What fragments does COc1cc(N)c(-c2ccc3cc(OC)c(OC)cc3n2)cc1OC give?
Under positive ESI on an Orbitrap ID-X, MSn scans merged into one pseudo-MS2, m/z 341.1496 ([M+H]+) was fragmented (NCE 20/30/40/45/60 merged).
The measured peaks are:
[m_z = 341.149, y = 1.00, ion = C19H21N2O4+; m_z = 325.118, y = 0.72, ion = C18H17N2O4+; m_z = 297.123, y = 0.31, ion = C17H17N2O3+; m_z = 281.092, y = 0.25, ion = C16H13N2O3+; m_z = 326.126, y = 0.16, ion = C18H18N2O4+; m_z = 309.087, y = 0.15; m_z = 309.123, y = 0.10, ion = C18H17N2O3+; m_z = 253.097, y = 0.09; m_z = 217.097, y = 0.08; m_z = 311.103, y = 0.07, ion = C17H15N2O4+; m_z = 310.095, y = 0.07, ion = C17H14N2O4+; m_z = 189.102, y = 0.05; m_z = 283.108, y = 0.04, ion = C16H15N2O3+; m_z = 293.092, y = 0.04, ion = C17H13N2O3+; m_z = 282.100, y = 0.04, ion = C16H14N2O3+; m_z = 177.102, y = 0.03]
